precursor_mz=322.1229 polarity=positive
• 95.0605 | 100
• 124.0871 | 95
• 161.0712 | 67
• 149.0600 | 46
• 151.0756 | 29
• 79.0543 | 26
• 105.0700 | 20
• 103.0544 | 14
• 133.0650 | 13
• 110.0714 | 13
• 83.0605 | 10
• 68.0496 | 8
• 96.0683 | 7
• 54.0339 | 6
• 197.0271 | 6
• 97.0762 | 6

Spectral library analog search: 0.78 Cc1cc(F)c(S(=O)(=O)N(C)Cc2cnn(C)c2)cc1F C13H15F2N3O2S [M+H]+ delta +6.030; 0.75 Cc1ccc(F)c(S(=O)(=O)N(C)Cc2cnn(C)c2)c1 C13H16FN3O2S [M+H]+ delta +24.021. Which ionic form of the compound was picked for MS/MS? [M+H]+. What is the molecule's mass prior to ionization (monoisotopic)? 321.1147. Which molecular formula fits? C15H19N3O3S. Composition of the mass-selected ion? C15H20N3O3S+. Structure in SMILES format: CC1Cc2cc(S(=O)(=O)N(C)Cc3cnn(C)c3)ccc2O1. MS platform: Orbitrap ID-X. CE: 60% (normalized).
